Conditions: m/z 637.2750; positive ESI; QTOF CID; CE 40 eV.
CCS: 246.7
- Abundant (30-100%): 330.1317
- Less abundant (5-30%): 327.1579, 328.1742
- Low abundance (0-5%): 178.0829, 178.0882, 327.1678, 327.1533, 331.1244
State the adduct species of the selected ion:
[2M+Na]+
Which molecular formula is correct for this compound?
C16H21NO5
Annotation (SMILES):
c1ccc(OC)cc1C(=O)N(CCC(=O)O)C1CCOCC1
